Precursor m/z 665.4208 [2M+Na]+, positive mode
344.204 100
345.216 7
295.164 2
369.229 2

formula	C16H27N5O2
instrument	Bruker timsTOF Pro 2
collision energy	20 eV
ccs	255.2
